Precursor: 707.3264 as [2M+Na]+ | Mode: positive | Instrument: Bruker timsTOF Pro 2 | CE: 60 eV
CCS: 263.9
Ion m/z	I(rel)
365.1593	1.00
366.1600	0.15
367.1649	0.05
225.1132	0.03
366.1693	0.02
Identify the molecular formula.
C18H22N4O3
Any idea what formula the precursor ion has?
C36H44N8NaO6+
Major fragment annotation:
365.1593 C18H22N4NaO3+
SMILES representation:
CCc1cccc(CC(=O)NC2CC(C(=O)O)CC2n2ccnn2)c1
